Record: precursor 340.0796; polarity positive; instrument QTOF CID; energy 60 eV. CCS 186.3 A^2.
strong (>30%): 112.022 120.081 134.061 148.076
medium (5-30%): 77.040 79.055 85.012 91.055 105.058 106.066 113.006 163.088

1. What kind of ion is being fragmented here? [M+H]+
2. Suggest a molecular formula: C14H17N3O3S2
3. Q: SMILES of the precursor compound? CN(C)c1ccc(C(=O)NCc2ccc(S(N)(=O)=O)s2)cc1
